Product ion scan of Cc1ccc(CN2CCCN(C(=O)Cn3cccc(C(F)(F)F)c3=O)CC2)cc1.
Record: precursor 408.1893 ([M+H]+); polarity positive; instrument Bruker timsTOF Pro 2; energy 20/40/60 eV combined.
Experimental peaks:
mz 77.038 intensity 0.058 C6H5+; mz 79.054 intensity 0.065 C6H7+;
mz 103.055 intensity 0.047 C8H7+; mz 105.070 intensity 1.000 C8H9+;
mz 148.037 intensity 0.029 C6H5F3N+; mz 176.032 intensity 0.040 C7H5F3NO+;
mz 204.027 intensity 0.053 C8H5F3NO2+; mz 205.170 intensity 0.032 C13H21N2+;
mz 408.191 intensity 0.671 C21H25F3N3O2+
